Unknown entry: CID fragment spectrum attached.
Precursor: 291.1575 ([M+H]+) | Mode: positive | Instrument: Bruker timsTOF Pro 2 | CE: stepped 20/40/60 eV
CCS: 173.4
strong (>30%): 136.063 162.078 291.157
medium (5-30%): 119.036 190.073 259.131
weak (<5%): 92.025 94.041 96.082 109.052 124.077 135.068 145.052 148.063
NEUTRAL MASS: 290.1491
PRECURSOR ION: C13H19N6O2+
FRAGMENTS: 190.073 C8H8N5O+; 162.078 C7H8N5+; 136.063 C5H6N5+
DIAGNOSTIC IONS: 136.063 = protonated adenine
FORMULA: C13H18N6O2
RDBE: 8
GROUPS: amide, methoxy, aniline nitrogen, imidazole, pyrimidine
SMILES: C1CC1(COC)NC(=O)C(C)n1cnc2c(N)ncnc21
